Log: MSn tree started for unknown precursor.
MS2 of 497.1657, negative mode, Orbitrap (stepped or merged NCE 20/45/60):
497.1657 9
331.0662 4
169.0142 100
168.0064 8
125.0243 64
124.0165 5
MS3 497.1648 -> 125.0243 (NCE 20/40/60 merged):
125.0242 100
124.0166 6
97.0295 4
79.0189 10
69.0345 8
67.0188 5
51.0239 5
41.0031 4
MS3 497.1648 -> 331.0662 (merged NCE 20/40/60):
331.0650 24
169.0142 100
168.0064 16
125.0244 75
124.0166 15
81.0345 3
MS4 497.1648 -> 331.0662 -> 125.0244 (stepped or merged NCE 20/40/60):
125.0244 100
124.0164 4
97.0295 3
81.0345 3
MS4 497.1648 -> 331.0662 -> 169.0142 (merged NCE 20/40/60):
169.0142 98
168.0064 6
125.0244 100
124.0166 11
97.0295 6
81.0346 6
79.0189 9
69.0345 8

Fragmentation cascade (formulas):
C23H29O12- -(C17H24O9)-> C6H5O3-
C23H29O12- -(C10H14O2)-> C13H15O10- -(C7H10O7)-> C6H5O3-
C23H29O12- -(C10H14O2)-> C13H15O10- -(C6H10O5)-> C7H5O5-
{"adduct": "[M-H]-", "formula": "C23H30O12", "smiles": "CC(C)(O)C1CC=C(C(=O)OCC2OC(Oc3cc(C(=O)O)cc(O)c3O)C(O)C(O)C2O)CC1", "name": "cypellocarpin A"}
